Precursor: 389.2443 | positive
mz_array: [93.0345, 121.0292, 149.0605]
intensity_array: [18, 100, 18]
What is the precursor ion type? [M+H]+
exact_mass_neutral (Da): 388.2362
Which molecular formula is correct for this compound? C22H32N2O4
Which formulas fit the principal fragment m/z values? 149.0605 C9H9O2+; 121.0292 C7H5O2+; 93.0345 C6H5O+
Name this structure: N-[1-(4-ethoxybenzoyl)piperidin-4-yl]-2-(1-hydroxycyclohexyl)acetamide
Annotated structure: CCOc1ccc(C(=O)N2CCC(NC(=O)CC3(O)CCCCC3)CC2)cc1
Which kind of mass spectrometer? Bruker timsTOF Pro 2
Which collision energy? 60 eV
Collision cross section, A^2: 201.5
